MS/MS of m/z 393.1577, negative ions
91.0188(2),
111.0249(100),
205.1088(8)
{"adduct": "[M+HCOO]-", "candidate_formulas": "C17H21FN4O3 (-0.8 ppm), C10H27ClFN6O2P (-3.1 ppm), C10H18F2N10O2 (+3.7 ppm), C16H26ClFN2O3 (-6.0 ppm), C11H23F3N4O5 (-7.3 ppm); 61 CHNOPSFCl formulas within 10 ppm", "formula": "C17H21FN4O3", "precursor_ion": "C18H22FN4O5-", "fragments": "205.1088 C10H13N4O-, 111.0249 C6H4FO-", "smiles": "OC(CNc1cc(N2CCOCC2)ncn1)COc1ccc(F)cc1", "instrument": "Bruker timsTOF Pro 2", "collision_energy": "40 eV", "ccs": "193.7"}
